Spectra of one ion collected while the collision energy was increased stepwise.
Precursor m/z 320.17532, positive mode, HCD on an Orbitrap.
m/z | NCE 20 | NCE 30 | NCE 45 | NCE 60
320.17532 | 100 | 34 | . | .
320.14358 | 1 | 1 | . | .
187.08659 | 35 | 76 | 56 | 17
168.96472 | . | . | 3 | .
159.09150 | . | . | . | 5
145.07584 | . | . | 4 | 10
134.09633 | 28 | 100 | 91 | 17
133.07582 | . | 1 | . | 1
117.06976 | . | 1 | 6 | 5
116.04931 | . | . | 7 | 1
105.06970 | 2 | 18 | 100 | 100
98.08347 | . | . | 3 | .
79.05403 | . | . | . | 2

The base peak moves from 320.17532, C20H22N3O+, at the lowest energy to 105.06970, C8H9+, at the highest.
Q: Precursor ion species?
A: [M+H]+
Q: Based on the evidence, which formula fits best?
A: C20H21N3O
Q: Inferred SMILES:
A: c1(C2CC(=O)N(CCc3ccccc3)C2)nc2ccccc2n1C
